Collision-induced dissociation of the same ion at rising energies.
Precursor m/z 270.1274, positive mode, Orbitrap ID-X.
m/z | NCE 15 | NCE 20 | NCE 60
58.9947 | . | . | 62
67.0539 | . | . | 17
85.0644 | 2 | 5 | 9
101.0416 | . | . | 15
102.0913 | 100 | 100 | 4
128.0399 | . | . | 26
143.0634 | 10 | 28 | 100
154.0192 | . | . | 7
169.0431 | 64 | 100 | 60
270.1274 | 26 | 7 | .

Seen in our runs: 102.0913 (C5H12NO+) tops the low-energy scan, 143.0634 (C6H11N2S+) tops the high-energy scan.
- Adduct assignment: [M+H]+
- Predicted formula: C12H19N3O2S
- Structure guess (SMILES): C(NC(=O)Nc1nc(CC)c(C)s1)C1CCCO1
